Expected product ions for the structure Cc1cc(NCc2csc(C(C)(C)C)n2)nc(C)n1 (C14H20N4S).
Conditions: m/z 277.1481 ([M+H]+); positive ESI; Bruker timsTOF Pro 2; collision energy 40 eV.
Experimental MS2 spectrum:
| peak_mz | rel. int. | assignment |
| :--- | :--- | :--- |
| 70.996 | 15 |  |
| 83.061 | 3 |  |
| 98.007 | 100 | C4H4NS+ |
| 107.061 | 5 | C6H7N2+ |
| 112.022 | 12 |  |
| 123.080 | 2 | C6H9N3+ |
| 124.088 | 67 | C6H10N3+ |
| 139.046 | 3 | C7H9NS+ |
| 154.069 | 62 | C8H12NS+ |
| 247.102 | 4 | C12H15N4S+ |
| 261.117 | 14 | C13H17N4S+ |
| 277.148 | 14 | C14H21N4S+ |
